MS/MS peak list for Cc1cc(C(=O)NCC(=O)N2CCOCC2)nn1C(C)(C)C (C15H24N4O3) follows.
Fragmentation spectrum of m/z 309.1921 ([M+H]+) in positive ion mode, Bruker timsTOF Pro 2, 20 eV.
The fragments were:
88.0757:50[C4H10NO+] 109.0397:5[C5H5N2O+] 138.0663:49[C6H8N3O+] 165.1019:3[C9H13N2O+] 166.0613:71[C7H8N3O2+] 194.1290:23[C10H16N3O+] 222.1238:100[C11H16N3O2+] 253.1301:13[C11H17N4O3+] 309.1929:6[C15H25N4O3+]
Collision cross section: 180.9
